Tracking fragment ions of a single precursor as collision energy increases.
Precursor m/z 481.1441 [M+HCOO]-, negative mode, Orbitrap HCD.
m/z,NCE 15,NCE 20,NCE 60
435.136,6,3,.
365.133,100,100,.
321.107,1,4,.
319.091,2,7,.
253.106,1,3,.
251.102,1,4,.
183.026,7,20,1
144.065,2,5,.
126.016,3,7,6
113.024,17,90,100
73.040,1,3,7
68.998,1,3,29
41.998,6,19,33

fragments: 365.133 C15H20F3N2O5-, 68.998 C3HO2-, 41.998 CNO-
formula: C18H23F3N2O7
smiles: O(C)c1cc(C2NC(=O)N(C)C(O)(C(F)(F)F)C2C(=O)OCC)cc(OC)c1OC
